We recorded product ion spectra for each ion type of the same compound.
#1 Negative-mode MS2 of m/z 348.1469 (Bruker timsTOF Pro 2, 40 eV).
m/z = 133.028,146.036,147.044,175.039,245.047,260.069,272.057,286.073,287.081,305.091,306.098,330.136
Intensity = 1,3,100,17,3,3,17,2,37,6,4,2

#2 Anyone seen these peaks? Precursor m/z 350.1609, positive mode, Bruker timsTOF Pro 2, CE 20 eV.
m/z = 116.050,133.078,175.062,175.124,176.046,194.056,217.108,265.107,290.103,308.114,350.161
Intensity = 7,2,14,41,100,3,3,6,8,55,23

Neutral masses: 349.1542 from 348.1469 as [M-H]-, 349.1536 from 350.1609 as [M+H]+.
Top-ranked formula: C19H19N5O2. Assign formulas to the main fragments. from the [M-H]- precursor, 306.098 C16H12N5O2-, 305.091 C16H11N5O2-, 272.057 C15H6N5O-, 175.039 C8H5N3O2-, 146.036 C7H4N3O-. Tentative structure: CC(C)N(Cc1ccc(C#N)cc1)C(=O)c1cnc2c(cnn2C)c1O.
